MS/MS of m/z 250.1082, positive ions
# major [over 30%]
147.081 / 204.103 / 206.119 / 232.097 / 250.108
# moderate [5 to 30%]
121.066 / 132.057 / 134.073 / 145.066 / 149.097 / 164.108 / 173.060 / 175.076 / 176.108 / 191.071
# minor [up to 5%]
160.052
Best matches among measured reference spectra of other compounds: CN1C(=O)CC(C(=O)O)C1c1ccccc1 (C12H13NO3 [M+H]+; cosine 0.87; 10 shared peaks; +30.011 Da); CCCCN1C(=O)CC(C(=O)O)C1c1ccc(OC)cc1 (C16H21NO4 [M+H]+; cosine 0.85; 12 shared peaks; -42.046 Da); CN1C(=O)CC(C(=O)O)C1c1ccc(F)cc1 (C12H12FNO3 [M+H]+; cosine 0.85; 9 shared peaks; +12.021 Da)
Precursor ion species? [M+H]+
What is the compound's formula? C13H15NO4
Give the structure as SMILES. COc1ccc(C2C(C(=O)O)CC(=O)N2C)cc1
Instrument: Bruker timsTOF Pro 2
Which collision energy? 20 eV
